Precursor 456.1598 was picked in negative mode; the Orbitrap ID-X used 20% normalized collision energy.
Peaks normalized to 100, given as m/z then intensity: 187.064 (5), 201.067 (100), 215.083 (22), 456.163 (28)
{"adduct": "[M-H]-", "formula": "C23H27N3O5S", "groups": "methoxy; sulfonamide; benzene ring", "smiles": "n1(CCNS(=O)(=O)c2cc(C)c(OC)c(C)c2C)nc(-c2ccc(OC)cc2)ccc1=O"}
